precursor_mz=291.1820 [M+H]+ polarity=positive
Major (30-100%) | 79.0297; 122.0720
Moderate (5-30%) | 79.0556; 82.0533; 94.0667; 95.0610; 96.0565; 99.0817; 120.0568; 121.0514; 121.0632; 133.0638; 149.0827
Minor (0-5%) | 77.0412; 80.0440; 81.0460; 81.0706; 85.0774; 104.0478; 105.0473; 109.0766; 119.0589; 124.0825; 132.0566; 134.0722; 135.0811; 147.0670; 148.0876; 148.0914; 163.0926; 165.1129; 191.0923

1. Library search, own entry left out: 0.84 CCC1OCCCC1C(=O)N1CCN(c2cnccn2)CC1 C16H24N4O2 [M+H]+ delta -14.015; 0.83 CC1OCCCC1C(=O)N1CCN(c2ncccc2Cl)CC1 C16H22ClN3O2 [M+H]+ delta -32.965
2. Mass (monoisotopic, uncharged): 290.1743
3. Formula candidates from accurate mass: C15H22N4O2 (+1.5 ppm), C15H30OS2 (+3.2 ppm), C14H27ClN2O2 (-4.8 ppm), C10H22F4N4O (+6.0 ppm); 11 CHNOPSFCl formulas within 10 ppm
4. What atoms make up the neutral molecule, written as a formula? C15H22N4O2
5. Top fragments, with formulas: 149.0827 C7H9N4+; 122.0720 C6H8N3+; 120.0568 C6H6N3+; 95.0610 C5H7N2+; 79.0297 C4H3N2+
6. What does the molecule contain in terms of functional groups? amide, piperazine
7. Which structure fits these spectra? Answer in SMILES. C1(C)OCCCC1C(=O)N1CCN(c2cnccn2)CC1
8. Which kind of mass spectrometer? Bruker timsTOF Pro 2
9. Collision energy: 60 eV
10. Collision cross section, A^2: 168.1
